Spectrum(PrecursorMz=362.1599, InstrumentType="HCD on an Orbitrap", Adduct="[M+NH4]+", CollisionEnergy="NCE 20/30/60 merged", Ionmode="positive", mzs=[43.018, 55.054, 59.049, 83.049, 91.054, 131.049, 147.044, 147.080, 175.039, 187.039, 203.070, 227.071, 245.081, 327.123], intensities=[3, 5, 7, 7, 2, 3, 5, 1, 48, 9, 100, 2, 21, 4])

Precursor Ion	C19H24NO6+
Fragments	245.081 C14H13O4+; 203.070 C12H11O3+; 175.039 C10H7O3+
Formula	C19H20O6
Rdbe	10
Smiles	CC=C(C)C(=O)OC1c2c(ccc3ccc(=O)oc23)OC(C)(C)C1O
Name	Qianhucoumarin A
